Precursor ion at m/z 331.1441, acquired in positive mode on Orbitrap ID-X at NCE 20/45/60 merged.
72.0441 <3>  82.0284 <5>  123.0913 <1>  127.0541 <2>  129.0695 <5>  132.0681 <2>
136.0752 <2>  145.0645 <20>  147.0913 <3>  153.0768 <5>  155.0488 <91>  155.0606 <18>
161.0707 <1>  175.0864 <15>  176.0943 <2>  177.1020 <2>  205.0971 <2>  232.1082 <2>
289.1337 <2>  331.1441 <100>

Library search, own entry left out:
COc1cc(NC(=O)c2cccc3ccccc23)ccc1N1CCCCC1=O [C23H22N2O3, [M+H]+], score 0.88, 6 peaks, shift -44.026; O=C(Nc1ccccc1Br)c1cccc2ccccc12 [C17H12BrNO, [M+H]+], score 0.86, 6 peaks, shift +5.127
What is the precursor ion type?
[M+H]+
What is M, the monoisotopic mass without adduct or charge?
330.1368
Which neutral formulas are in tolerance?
C21H18N2O2 (0.0 ppm), C13H19F5N2O2 (+0.5 ppm), C18H19FN2O3 (-3.5 ppm), C8H23ClN8O2S (+4.6 ppm); 29 CHNOPSFCl formulas within 5 ppm
Identify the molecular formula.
C21H18N2O2
Annotate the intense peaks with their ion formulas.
175.0864 C10H11N2O+, 155.0606 C10H7N2+, 155.0488 C11H7O+, 145.0645 C10H9O+, 82.0284 C4H4NO+
In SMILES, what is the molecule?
CN1C(=O)CCc2cc(NC(=O)c3cccc4ccccc34)ccc21
